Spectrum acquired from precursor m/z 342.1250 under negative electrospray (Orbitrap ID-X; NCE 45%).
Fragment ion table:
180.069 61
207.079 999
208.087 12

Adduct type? [M-H]-
Give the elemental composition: C21H17N3O2
Structure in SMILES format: c1cc(NCc2ccc3c(c2)OCO3)cc(-c2nc3ccccc3[nH]2)c1
